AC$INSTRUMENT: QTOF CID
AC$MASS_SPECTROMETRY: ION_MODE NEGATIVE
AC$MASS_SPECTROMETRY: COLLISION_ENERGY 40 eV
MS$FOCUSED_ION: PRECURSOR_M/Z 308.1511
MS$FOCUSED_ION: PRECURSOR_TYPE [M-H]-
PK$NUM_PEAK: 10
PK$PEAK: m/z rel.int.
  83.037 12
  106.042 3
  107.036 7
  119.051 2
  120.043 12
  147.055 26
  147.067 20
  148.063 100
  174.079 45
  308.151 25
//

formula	C17H19N5O
smiles	Cc1cc(NC2CCOC(c3ccccc3)C2)n2ncnc2n1
